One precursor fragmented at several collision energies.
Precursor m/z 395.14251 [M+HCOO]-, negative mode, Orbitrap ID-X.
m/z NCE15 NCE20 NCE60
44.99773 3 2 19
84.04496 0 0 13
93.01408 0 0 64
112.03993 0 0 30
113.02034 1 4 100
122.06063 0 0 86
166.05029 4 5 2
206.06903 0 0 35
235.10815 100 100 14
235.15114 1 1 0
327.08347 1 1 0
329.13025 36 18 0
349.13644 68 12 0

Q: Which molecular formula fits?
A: C18H20F2N2O3
Q: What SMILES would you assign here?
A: CCc1cc(C(=O)NC(CC)C(O)c2c(F)cccc2F)cc(=O)[nH]1
